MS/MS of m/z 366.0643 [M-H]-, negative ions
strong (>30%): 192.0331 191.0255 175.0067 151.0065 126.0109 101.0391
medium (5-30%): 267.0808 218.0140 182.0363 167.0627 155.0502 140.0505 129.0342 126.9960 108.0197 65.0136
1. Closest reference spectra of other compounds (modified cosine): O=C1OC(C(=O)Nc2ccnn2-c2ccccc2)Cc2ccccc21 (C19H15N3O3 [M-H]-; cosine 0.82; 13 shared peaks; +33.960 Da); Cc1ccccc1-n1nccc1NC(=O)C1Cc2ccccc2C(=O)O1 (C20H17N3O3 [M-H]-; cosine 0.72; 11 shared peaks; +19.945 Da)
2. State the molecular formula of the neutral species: C19H14ClN3O3
3. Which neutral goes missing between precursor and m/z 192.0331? C10H6O3
4. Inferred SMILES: O=C1OC(C(=O)Nc2ccnn2-c2ccc(Cl)cc2)Cc2ccccc21
5. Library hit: N-[1-(4-chlorophenyl)-1H-pyrazol-5-yl]-1-oxo-3,4-dihydro-1H-2-benzopyran-3-carboxamide
6. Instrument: Bruker timsTOF Pro 2
7. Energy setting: 60 eV
8. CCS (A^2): 179.7
